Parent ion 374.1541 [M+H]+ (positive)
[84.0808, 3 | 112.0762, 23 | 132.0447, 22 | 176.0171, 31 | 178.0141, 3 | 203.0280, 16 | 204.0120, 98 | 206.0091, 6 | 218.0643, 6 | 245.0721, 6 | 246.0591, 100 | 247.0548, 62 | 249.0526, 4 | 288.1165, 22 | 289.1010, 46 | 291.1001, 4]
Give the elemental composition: C19H23N3O3S
Ion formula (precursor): C19H24N3O3S+
Note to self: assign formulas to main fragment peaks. 289.1010 C15H17N2O2S+, 247.0548 C12H11N2O2S+, 246.0591 C13H12NO2S+, 204.0120 C10H6NO2S+, 176.0171 C9H6NOS+
Structural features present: amide; lactam; benzene ring; piperazine; thiazole
Common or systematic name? 3,3-dimethyl-4-{2-[4-(propan-2-yloxy)phenyl]-1,3-thiazole-4-carbonyl}piperazin-2-one
Annotation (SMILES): CC(C)Oc1ccc(-c2nc(C(=O)N3CCNC(=O)C3(C)C)cs2)cc1
MS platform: Bruker timsTOF Pro 2
CE: 40 eV
CCS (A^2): 199.5
